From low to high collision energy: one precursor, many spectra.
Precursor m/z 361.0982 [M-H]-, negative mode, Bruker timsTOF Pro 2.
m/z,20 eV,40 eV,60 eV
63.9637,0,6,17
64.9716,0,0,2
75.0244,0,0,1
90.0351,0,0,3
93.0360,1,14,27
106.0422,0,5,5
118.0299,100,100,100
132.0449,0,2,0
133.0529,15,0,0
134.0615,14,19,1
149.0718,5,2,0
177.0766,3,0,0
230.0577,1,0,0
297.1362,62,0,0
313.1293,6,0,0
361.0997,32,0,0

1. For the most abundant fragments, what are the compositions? 134.0615 C8H8NO-; 118.0299 C7H4NO-; 63.9637 O2S-
2. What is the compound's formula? C16H18N4O4S
3. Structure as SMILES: Cn1cc(C2OCCC2NS(=O)(=O)Cc2noc3ccccc23)cn1
